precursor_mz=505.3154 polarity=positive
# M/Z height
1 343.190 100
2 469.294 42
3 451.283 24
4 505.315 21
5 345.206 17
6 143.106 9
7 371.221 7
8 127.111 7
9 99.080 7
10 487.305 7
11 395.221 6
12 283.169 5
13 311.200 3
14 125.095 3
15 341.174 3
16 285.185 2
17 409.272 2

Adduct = [M+H-H2O]+
Neutral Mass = 522.3193
Candidate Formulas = C19H44F2N6O8 (-0.3 ppm), C29H46O8 (-1.1 ppm), C23H47F4N2O4P (-4.3 ppm); 69 CHNOPSFCl formulas within 5 ppm
Formula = C29H46O8
Fragments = 469.294 C29H41O5+, 451.283 C29H39O4+, 343.190 C21H27O4+
Neutral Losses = H4O2 (two waters) to 469.294
Smiles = CC(=O)OC1CC2(C)C(CC1O)C(=O)C=C1C2CCC2(C)C(C(C)(O)C(O)CCC(C)(C)O)CCC12O
Name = 2-O-Acetyl-20-hydroxyecdysone
Main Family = Asteraceae
Instrument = Orbitrap ID-X
Collision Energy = 15% (normalized)
